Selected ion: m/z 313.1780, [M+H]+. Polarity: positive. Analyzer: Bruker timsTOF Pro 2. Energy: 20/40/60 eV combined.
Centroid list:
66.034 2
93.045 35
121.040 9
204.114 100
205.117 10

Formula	C16H20N6O
Smiles	C1CCC(Cn2cc(C3CC3)nn2)N1C(=O)c1cnc(C)cn1
